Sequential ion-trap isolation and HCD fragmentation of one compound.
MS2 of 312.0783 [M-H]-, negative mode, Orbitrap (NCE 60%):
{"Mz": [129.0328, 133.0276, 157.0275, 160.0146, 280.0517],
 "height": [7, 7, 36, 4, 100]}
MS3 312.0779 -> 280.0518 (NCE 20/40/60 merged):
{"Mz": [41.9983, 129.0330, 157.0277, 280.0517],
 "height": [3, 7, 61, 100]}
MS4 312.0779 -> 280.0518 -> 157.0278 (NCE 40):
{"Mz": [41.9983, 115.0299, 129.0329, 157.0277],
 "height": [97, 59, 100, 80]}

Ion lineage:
C16H11FN3O3- -(CH4O)-> C15H7FN3O2- -(C7H4FO)-> C8H3N3O-
1. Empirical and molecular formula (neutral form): C16H12FN3O3
2. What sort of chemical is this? Benzene and substituted derivatives / Benzophenones
3. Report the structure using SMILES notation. COC(=O)Nc1nc2ccc(C(=O)c3ccc(F)cc3)cc2[nH]1
4. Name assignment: Flubendazole
